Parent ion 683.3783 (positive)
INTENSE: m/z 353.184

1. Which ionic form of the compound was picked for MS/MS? [2M+Na]+
2. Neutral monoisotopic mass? 330.1943
3. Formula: C19H26N2O3
4. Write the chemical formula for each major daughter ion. 353.184 C19H26N2NaO3+
5. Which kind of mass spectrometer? Bruker timsTOF Pro 2
6. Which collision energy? 40 eV
7. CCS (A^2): 261.7
